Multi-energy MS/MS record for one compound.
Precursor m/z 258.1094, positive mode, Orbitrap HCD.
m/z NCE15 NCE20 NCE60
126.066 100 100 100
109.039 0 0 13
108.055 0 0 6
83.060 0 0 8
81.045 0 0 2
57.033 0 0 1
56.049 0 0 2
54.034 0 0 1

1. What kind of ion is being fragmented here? [M+H]+
2. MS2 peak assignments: 126.066 C5H8N3O+; 109.039 C5H5N2O+
3. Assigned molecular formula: C10H15N3O5
4. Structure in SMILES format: Cc1cn(C2OC(CO)C(O)C2O)c(=O)nc1N
5. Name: 5-Methylcytidine
